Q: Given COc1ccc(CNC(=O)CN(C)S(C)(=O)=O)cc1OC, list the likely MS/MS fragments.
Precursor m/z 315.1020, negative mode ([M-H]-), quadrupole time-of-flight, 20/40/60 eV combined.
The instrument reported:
minor (below 5%) | 150.0620, 178.0489, 221.0893
moderate (5-30%) | 63.9613, 121.0295, 122.0374, 136.0379, 136.0607, 150.0576
major (above 30% of base peak) | 78.9853, 237.1252
